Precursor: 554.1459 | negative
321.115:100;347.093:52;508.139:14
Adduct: [M+HCOO]-
Formula: C26H19F4N5O2
Fragments: 508.139 C26H18F4N5O2-
Neutral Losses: CH2O2 (formic acid from the adduct) to 508.139
Smiles: Cc1cnc(-c2ccc(-c3ccc(NC(=O)Nc4cccc(C(F)(F)F)c4)cc3F)c3c2C(=O)NC3)[nH]1
Instrument: Orbitrap ID-X
Collision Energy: NCE 20%
